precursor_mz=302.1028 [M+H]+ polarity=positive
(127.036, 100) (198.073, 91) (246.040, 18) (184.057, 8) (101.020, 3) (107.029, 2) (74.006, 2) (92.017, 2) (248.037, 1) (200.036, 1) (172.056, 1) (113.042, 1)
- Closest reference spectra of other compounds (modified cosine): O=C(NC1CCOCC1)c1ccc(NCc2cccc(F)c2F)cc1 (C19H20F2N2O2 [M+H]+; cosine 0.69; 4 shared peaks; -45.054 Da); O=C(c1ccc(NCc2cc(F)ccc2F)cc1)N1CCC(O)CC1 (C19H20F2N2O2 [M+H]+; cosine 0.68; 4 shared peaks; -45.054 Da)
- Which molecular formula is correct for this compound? C14H17F2NO2S
- Groups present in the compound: amide, benzene ring, aryl fluoride
- Translate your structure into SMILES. c1cc(F)c(CC(=O)N2CCS(=O)CC2(C)C)c(F)c1
- Can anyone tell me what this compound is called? 4-[2-(2,6-difluorophenyl)acetyl]-3,3-dimethyl-1lambda4-thiomorpholin-1-one
- MS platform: Bruker timsTOF Pro 2
- Energy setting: 20/40/60 eV combined
- Collision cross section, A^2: 163.4
